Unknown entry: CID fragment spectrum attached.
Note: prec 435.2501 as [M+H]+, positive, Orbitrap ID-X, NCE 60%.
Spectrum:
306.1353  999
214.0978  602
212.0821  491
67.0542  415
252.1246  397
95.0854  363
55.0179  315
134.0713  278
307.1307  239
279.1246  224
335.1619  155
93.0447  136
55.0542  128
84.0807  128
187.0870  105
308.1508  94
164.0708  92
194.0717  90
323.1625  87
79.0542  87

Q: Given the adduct [M+H]+, what is the neutral mass? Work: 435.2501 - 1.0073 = 434.2428 Da.
Got 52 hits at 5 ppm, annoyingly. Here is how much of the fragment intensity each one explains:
C24H30N6O2 -0.5 ppm, 100%
C21H34ClF3N4 +1.0 ppm, 87%
C19H31ClN10 +1.5 ppm, 84%
C21H31FN6O3 -3.1 ppm, 100%
Result: C24H30N6O2 (-0.5 ppm, RDBE 13). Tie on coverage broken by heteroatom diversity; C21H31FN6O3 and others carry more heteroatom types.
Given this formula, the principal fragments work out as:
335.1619 C18H19N6O+, loss of C6H12O
307.1307 C16H15N6O+, loss of C8H16O
306.1353 C17H16N5O+, loss of C7H15NO
252.1246 C14H14N5+, loss of C10H17NO2
214.0978 C12H12N3O+, loss of C12H19N3O
212.0821 C12H10N3O+, loss of C12H21N3O
95.0854 C7H11+, loss of C17H20N6O2
67.0542 C5H7+, loss of C19H24N6O2
55.0179 C3H3O+, loss of C21H28N6O
Substructures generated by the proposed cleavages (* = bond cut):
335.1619 *CN(*)c1cc(Nc2cccc(NC(=O)C=C)c2)n2ncc(CC)c2n1
306.1353 *c1cc(Nc2cccc(NC(=O)C=C)c2)n2ncc(CC)c2n1
252.1246 *Nc1cccc(Nc2cc(*)nc3c(CC)cnn23)c1
55.0179 *C(=O)C=C
Structure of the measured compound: CDK12-IN-E9, C24H30N6O2, C=CC(=O)Nc1cccc(Nc2cc(N3CCCCC3CCO)nc3c(CC)cnn23)c1.
